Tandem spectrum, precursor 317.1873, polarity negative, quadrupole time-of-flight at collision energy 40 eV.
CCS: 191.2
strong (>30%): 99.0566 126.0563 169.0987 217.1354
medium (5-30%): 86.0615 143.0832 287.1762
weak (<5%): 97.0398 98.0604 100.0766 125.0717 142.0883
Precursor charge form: [M-H]-
Mass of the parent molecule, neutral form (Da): 318.1943
Molecular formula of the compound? C18H26N2O3
SMILES: Cc1ccccc1C1CC(NC(=O)C(CO)NC(=O)C(C)C)C1
